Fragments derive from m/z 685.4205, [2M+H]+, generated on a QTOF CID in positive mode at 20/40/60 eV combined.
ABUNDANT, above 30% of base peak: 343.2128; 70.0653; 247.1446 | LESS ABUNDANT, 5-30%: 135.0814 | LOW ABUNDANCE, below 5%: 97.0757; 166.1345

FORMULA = C19H26N4O2
SMILES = COc1ccc(CNC(=O)N2CCCC2c2c(C)n[nH]c2C)cc1C
